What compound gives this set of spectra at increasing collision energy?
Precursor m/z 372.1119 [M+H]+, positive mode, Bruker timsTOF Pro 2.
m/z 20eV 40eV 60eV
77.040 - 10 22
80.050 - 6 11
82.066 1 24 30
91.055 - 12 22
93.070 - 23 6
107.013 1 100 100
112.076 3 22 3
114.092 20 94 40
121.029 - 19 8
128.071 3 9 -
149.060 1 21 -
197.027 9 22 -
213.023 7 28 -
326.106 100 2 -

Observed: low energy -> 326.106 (C15H20NO5S+) base peak; high energy -> 107.013 (C6H3O2+) base peak.
Question: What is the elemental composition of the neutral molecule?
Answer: C16H21NO7S
Question: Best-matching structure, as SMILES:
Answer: O=S(=O)(c1cccc2c1OCCCO2)N1CCCC1(COC)C(=O)O
